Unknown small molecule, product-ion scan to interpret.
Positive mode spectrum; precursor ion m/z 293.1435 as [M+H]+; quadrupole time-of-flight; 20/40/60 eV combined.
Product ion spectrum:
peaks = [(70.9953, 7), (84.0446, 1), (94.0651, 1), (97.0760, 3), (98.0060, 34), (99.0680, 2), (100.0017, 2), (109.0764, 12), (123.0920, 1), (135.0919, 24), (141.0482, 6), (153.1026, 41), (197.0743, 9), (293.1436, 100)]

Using [M+H]+, the arithmetic 293.1435 - 1.0073 gives 292.1362 Da for M.
Formula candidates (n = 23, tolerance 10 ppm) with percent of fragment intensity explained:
C14H20N4OS +1.5 ppm, 99%
C11H21FN4O2S -2.4 ppm, 100%
C11H18F2N4O3 +5.2 ppm, 100%
Fragment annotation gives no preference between C14H20N4OS and C11H18F2N4O3; C14H20N4OS is the formula (+1.5 ppm, RDBE 7).
Observed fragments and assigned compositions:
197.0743 C9H13N2OS+, loss of C5H8N2
153.1026 C8H13N2O+, loss of C6H8N2S
135.0919 C8H11N2+, loss of C6H10N2OS
109.0764 C6H9N2+, loss of C8H12N2OS
98.0060 C4H4NS+, loss of C10H17N3O
The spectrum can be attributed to 2-[(3,5-dimethyl-1H-pyrazol-1-yl)methyl]-4-[(1,3-thiazol-4-yl)methyl]morpholine, C14H20N4OS, Cc1cc(C)n(CC2CN(Cc3cscn3)CCO2)n1.
